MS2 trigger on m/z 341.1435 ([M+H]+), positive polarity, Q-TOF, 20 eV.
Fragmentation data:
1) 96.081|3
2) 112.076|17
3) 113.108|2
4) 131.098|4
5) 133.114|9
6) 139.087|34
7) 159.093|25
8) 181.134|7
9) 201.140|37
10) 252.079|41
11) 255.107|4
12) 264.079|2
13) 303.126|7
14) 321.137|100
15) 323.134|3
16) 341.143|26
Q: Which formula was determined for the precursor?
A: C17H23ClFN2O2+
Q: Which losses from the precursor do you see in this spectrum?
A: FH (hydrogen fluoride) to 321.137
Q: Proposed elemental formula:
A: C17H22ClFN2O2
Q: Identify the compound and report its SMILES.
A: CC1(F)CNCCN(C(=O)C2CCOC2c2ccc(Cl)cc2)C1
Q: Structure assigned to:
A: rac-1-[(2R,3R)-2-(4-chlorophenyl)oxolane-3-carbonyl]-6-fluoro-6-methyl-1,4-diazepane
